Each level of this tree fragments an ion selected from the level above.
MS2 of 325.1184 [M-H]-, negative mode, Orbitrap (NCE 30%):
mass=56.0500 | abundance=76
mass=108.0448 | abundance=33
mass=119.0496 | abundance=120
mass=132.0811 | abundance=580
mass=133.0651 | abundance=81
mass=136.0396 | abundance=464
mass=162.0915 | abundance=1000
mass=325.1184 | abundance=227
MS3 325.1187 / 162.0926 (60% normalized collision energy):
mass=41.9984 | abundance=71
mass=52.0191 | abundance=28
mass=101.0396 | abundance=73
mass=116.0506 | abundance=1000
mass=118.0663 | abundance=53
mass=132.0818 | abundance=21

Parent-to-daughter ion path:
C18H17N2O4-, minus C8H5NO3 gives C10H12NO-
formula	C18H18N2O4
smiles	O=C(Nc1ccc2c(c1)OCO2)N1CCOC(c2ccccc2)C1
